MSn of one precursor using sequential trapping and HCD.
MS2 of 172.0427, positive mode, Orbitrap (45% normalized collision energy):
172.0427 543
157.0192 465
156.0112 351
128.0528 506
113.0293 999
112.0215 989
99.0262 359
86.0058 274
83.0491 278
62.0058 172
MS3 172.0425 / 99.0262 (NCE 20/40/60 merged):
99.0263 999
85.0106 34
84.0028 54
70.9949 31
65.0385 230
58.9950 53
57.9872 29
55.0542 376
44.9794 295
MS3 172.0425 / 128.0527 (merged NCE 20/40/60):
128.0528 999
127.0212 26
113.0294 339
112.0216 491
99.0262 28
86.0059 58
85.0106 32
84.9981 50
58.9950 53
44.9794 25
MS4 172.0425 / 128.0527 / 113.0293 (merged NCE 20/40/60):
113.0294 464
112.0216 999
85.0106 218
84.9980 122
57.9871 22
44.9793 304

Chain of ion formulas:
C7H10NO2S+, minus CO2 gives C6H10NS+, minus CH3 gives C5H7NS+
Question: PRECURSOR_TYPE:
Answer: [M+H]+
Question: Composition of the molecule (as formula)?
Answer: C7H9NO2S
Question: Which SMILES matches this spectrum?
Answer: CC(C)c1ncsc1C(=O)O
